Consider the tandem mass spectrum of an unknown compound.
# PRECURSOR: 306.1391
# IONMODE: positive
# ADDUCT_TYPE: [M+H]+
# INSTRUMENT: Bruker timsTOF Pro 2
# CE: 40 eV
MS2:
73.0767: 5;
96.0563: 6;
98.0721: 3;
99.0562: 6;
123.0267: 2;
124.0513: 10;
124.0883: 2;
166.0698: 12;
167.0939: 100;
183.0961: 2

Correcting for [M+H]+, the parent compound comes out at 306.1391 - 1.0073 = 305.1318 Da.
The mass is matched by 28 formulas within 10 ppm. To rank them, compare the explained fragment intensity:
C14H19N5OS +2.6 ppm, 100%
C10H19N5O6 -5.6 ppm, 100%
C11H23N5OS2 -8.5 ppm, 100%
The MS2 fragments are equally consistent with C14H19N5OS and with C10H19N5O6; C14H19N5OS is the formula (+2.6 ppm, RDBE 8).
Peak-by-peak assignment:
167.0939 C7H11N4O+, loss of C7H9NS
166.0698 C9H12NS+, loss of C5H8N4O
124.0513 C5H6N3O+, loss of C9H14N2S
99.0562 C4H7N2O+, loss of C10H13N3S
96.0563 C4H6N3+, loss of C10H14N2OS
73.0767 C3H9N2+, loss of C11H11N3OS
Confirmed: n1(C)cc(NC(=O)NCCN2CCc3sccc3C2)cn1 (C14H19N5OS).
